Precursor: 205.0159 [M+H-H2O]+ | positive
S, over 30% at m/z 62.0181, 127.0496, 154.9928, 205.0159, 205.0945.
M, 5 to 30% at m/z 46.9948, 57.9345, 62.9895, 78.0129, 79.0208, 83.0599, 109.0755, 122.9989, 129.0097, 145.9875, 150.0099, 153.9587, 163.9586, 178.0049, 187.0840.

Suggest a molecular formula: C10H7ClN2O2
What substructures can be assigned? carboxylic acid, benzene ring, pyrazole, aryl chloride
2D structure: O=C(O)c1cn[nH]c1-c1cccc(Cl)c1
Which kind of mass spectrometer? Orbitrap ID-X
CE: merged NCE 20/45/60
